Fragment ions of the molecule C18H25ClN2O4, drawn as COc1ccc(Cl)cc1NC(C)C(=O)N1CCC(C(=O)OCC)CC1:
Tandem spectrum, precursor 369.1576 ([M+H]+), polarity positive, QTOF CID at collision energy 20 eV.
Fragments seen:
• 184.053 → 100 (C9H11ClNO+),
• 158.118 → 67 (C8H16NO2+),
• 369.158 → 27 (C18H26ClN2O4+)
